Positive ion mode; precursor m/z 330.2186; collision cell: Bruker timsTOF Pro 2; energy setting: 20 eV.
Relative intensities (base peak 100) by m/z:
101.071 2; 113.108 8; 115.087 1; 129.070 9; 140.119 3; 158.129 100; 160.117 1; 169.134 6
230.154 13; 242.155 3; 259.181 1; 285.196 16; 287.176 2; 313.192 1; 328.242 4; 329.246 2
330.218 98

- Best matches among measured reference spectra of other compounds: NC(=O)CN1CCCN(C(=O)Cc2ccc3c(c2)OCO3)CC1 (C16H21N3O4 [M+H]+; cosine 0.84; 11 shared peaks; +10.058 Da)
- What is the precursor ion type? [M+H]+
- Formula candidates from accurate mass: C19H27N3O2 (+3.0 ppm), C13H29F2N3O4 (-3.9 ppm), C16H28F5N (-8.7 ppm); 19 CHNOPSFCl formulas within 10 ppm
- What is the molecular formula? C19H27N3O2
- Note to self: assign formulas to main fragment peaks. 285.196 C18H25N2O+; 230.154 C15H20NO+; 158.129 C7H16N3O+
- Translate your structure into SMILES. NC(=O)CN1CCCN(C(=O)CC2CCc3ccccc3C2)CC1
